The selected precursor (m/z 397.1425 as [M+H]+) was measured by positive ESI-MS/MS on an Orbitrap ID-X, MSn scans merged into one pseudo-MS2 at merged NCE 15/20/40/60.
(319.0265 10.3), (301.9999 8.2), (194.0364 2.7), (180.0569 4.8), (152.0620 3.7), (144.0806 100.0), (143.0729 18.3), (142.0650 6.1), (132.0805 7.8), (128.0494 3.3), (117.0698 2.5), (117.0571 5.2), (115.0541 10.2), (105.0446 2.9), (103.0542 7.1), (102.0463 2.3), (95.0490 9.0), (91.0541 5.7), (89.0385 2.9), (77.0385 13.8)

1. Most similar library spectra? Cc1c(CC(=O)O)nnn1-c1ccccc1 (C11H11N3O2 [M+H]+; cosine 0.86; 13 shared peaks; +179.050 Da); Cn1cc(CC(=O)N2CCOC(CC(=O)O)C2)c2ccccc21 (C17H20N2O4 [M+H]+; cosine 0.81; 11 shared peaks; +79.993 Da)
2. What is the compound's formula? C21H21ClN4O2
3. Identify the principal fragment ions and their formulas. 144.0806 C10H10N+, 143.0729 C10H9N+, 142.0650 C10H8N+, 132.0805 C9H10N+, 117.0571 C8H7N+, 115.0541 C9H7+, 91.0541 C7H7+, 77.0385 C6H5+
4. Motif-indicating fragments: 91.0541 = benzyl/tropylium; 77.0385 = phenyl
5. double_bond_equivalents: 13
6. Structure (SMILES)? Cc1cc2cc(CNC(=O)NC3CC(=O)N(c4ccc(Cl)cc4)C3)ccc2[nH]1
